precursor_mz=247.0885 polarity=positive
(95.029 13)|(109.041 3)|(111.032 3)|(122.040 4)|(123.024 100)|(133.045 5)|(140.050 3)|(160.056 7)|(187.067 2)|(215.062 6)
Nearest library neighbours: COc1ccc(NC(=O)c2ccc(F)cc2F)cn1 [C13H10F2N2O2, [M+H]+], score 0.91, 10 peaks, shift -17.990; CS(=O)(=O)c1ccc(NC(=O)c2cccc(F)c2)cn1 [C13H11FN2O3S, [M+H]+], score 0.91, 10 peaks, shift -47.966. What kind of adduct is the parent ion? [M+H]+. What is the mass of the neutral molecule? 246.0805. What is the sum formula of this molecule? C13H11FN2O2. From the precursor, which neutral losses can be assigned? CH4O (methanol) to 215.062. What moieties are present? amide; methoxy; benzene ring; pyridine; aryl fluoride. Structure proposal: COc1ccc(NC(=O)c2ccccc2F)cn1. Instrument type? Bruker timsTOF Pro 2. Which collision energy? 40 eV. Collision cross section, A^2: 150.8.
